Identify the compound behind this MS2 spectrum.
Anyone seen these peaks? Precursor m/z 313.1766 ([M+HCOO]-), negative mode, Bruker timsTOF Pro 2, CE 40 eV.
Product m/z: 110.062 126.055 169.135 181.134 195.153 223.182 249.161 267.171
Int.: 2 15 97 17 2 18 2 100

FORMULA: C14H24N2O3
NAME: 1-[(cycloheptylcarbamoyl)methyl]pyrrolidine-3-carboxylic acid
SMILES: C(C(=O)NC1CCCCCC1)N1CCC(C(=O)O)C1
